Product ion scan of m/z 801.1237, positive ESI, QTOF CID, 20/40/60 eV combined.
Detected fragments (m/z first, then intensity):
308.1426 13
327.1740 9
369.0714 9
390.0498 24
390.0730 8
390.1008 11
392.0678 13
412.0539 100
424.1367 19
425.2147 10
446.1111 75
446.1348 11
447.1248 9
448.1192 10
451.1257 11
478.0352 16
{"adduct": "[2M+Na]+", "formula": "C15H14F3N3O4S"}
